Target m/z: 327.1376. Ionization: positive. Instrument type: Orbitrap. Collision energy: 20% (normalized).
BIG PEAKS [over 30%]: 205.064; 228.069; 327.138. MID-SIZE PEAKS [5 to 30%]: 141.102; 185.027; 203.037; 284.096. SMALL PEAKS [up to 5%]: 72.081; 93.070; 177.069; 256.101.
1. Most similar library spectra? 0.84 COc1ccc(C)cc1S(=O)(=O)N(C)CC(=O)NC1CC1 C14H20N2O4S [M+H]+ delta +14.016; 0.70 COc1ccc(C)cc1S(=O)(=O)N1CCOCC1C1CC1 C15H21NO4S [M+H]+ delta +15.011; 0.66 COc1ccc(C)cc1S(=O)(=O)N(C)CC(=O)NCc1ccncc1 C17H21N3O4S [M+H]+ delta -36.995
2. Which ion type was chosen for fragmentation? [M+H]+
3. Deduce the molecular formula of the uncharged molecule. C15H22N2O4S
4. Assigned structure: COc1ccc(C)cc1S(=O)(=O)N(C)CC(=O)N1CCCC1
